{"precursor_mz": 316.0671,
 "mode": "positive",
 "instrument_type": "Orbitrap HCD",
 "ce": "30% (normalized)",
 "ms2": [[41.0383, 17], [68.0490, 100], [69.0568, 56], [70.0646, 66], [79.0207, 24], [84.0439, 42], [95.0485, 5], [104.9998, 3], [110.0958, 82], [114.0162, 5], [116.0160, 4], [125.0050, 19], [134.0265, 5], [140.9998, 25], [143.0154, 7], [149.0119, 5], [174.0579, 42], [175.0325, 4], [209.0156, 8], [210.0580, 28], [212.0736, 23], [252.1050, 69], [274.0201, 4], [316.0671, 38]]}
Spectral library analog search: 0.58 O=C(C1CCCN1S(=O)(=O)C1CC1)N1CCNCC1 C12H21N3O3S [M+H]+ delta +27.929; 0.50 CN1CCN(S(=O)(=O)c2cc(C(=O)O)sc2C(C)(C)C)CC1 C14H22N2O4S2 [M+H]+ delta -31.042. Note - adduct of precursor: [M+H]+. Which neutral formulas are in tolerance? C13H17NO4S2 (-0.2 ppm), C8H9F4N5O4 (+2.4 ppm), C14H10FN5OS (+2.6 ppm), C19H7F2N3 (-3.1 ppm), C14H13N5S2 (-4.5 ppm); 28 CHNOPSFCl formulas within 5 ppm. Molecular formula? C13H17NO4S2. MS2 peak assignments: 70.0646 C4H8N+; 69.0568 C4H7N+; 68.0490 C4H6N+. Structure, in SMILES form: O=S(=O)(c1ccccc1)C1CCN(S(=O)(=O)C2CC2)C1.
